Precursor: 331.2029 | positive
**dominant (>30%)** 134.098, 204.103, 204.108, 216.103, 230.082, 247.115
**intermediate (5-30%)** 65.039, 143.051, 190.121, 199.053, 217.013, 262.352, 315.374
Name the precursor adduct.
[M+H]+
Which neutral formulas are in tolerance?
C11H28ClFN6O2 (+3.0 ppm), C13H28F2N2O5 (-3.0 ppm), C19H26N2O3 (+3.9 ppm), C19H26F4 (-4.4 ppm), C16H27F5O (-7.8 ppm); 26 CHNOPSFCl formulas within 10 ppm
Elemental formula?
C19H26N2O3
Peak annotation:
230.082 C13H12NO3+; 216.103 C13H14NO2+; 204.103 C12H14NO2+; 143.051 C10H7O+; 134.098 C9H12N+; 65.039 C5H5+
Enter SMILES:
COCC(NC(=O)N1Cc2ccc(OC)cc2C2(CC2)C1)C1CC1
Instrument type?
Bruker timsTOF Pro 2
CE:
20/40/60 eV combined
CCS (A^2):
181.6
